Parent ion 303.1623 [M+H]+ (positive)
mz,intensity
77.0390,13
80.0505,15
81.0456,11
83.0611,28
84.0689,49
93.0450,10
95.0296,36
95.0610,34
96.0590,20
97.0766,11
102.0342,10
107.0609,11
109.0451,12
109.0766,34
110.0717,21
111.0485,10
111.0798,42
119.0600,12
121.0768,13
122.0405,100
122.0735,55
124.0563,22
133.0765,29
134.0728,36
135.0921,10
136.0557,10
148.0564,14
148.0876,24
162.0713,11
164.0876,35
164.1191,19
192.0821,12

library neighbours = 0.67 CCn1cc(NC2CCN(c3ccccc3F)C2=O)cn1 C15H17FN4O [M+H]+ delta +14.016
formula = C16H19FN4O
rdbe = 9
smiles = Cc1c(NC2CCCN(c3ccccc3F)C2=O)cnn1C
instrument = Bruker timsTOF Pro 2
collision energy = 60 eV
ccs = 173.7
